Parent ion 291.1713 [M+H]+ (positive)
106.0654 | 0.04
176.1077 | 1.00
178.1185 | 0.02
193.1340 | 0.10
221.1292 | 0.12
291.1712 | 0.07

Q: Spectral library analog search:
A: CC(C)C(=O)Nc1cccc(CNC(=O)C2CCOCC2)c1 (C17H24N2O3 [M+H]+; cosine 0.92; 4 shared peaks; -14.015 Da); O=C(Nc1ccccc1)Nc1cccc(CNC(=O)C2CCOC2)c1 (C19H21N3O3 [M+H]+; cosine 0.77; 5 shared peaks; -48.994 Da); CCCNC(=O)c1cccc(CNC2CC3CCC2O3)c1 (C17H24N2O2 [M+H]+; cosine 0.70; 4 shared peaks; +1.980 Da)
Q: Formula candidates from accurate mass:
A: C16H22N2O3 (+3.4 ppm), C14H19FN6 (-5.2 ppm), C11H20F2N6O (-9.1 ppm), C16H25ClF2 (+9.4 ppm), C13H23F5O (-9.9 ppm); 16 CHNOPSFCl formulas within 10 ppm
Q: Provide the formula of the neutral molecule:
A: C16H22N2O3
Q: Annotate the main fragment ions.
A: 221.1292 C12H17N2O2+, 193.1340 C11H17N2O+, 176.1077 C11H14NO+, 106.0654 C7H8N+
Q: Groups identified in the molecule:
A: amide; benzene ring
Q: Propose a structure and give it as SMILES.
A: CC(C)C(=O)Nc1cccc(CNC(=O)C2CCOC2)c1
Q: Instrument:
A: Bruker timsTOF Pro 2
Q: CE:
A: 20 eV
Q: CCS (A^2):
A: 169.2
